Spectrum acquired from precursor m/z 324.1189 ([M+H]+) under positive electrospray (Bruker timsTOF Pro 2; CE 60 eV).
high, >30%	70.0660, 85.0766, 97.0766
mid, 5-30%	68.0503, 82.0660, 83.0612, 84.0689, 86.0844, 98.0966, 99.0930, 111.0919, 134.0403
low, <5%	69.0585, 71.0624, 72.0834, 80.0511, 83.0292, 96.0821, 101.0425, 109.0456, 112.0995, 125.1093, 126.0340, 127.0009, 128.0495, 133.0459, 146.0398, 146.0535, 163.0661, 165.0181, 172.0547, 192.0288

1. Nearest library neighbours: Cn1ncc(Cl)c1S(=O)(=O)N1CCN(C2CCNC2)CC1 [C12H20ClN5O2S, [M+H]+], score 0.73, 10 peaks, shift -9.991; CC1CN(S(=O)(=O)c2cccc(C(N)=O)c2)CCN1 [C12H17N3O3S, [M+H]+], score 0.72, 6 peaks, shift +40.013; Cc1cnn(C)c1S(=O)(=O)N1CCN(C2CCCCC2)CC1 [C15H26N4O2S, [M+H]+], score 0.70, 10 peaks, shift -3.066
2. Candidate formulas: C16H22NO2PS (+2.3 ppm), C15H18FN3O2S (+3.9 ppm), C13H20F2NO4P (+5.6 ppm), C13H26NO2PS2 (-8.2 ppm); 57 CHNOPSFCl formulas within 10 ppm
3. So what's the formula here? C15H18FN3O2S
4. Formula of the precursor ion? C15H19FN3O2S+
5. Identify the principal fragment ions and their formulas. 97.0766 C5H9N2+, 85.0766 C4H9N2+, 84.0689 C4H8N2+, 83.0612 C4H7N2+, 70.0660 C4H8N+
6. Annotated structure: N#Cc1c(F)cccc1S(=O)(=O)N1CCN(C2CCC2)CC1
7. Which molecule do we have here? 2-[(4-cyclobutylpiperazin-1-yl)sulfonyl]-6-fluorobenzonitrile
